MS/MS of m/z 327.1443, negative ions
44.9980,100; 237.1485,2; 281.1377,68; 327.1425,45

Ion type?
[M+HCOO]-
Which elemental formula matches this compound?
C15H22O5
Major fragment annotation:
281.1377 C15H21O5-, 44.9980 CHO2-
What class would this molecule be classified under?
Lipids and lipid-like molecules > Prenol lipids > Terpene lactones
Biosynthetic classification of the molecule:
Terpenoids / Sesquiterpenoids
Molecule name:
Lactarorufin B
Top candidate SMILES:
CC1(CO)CC2C(O)C3=C(CC(C)(O)C2C1)C(=O)OC3
Source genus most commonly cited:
Lactarius
Instrument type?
Orbitrap ID-X
CE:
15% (normalized)
